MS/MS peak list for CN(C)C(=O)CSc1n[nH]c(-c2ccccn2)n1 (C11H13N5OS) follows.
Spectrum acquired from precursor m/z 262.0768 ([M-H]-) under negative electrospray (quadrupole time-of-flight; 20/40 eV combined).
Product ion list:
  148.0110|4
  176.0144|12
  189.0230|30 = C8H5N4S-
  217.0195|100 = C9H5N4OS-
  262.0755|3 = C11H12N5OS-
CCS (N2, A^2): 162.8
